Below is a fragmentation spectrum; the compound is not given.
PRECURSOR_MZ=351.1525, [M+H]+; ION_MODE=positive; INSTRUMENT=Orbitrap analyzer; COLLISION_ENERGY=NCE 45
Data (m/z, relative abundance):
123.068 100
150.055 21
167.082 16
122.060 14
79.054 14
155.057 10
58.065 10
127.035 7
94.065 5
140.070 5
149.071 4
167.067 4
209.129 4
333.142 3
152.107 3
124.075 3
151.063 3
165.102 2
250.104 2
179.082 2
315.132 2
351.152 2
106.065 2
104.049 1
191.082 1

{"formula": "C18H20F2N2O3", "smiles": "CCc1cc(C(=O)NC(CC)C(O)c2c(F)cccc2F)cc(=O)[nH]1"}
